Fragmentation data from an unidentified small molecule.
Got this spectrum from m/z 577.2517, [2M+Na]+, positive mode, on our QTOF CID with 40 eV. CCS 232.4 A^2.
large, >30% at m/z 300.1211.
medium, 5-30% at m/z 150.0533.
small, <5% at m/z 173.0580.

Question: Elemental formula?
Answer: C15H19NO4
Question: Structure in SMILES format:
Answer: CC(C(=O)N1CCOCC1CC(=O)O)c1ccccc1
